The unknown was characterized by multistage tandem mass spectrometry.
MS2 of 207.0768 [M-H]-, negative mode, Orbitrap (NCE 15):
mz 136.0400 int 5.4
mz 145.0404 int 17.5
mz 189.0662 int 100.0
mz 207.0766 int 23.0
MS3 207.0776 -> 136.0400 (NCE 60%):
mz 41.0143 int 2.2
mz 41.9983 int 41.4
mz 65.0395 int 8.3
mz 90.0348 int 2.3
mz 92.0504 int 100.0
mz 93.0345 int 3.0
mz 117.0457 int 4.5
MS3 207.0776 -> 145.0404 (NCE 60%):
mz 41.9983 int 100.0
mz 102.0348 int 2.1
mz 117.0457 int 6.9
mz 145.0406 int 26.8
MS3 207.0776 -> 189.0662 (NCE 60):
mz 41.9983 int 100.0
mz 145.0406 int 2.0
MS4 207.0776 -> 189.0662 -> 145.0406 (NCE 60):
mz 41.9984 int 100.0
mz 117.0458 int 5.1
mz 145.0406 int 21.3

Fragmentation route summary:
C10H11N2O3- -(C2H6O2)-> C8H5N2O-
C10H11N2O3- -(H2O)-> C10H9N2O2- -(C2H4O)-> C8H5N2O-
FORMULA	C10H12N2O3
CLASS	Benzenoids > Benzene and substituted derivatives > Benzoic acids and derivatives
SMILES	CC(NC(=O)c1ccccc1N)C(=O)O
NAME	Anthraniloylalanin
